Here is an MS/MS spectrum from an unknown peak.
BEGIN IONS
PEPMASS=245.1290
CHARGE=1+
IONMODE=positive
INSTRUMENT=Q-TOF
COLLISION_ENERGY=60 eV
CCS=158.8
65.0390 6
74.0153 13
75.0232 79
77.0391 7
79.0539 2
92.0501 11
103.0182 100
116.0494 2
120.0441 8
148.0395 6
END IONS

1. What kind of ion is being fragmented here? [M+H]+
2. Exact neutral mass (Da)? 244.1212
3. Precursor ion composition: C14H17N2O2+
4. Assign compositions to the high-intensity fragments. 148.0395 C8H6NO2+, 120.0441 C7H6NO+, 103.0182 C7H3O+, 92.0501 C6H6N+, 77.0391 C6H5+, 75.0232 C6H3+, 74.0153 C6H2+, 65.0390 C5H5+
5. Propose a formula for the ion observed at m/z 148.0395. C8H6NO2+
6. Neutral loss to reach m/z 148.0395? C6H11N
7. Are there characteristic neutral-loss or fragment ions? 77.0391 = phenyl
8. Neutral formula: C14H16N2O2
9. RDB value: 8
10. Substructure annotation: amide, benzene ring
11. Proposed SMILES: C=C1CCN(C(=O)c2ccc(C(N)=O)cc2)CC1
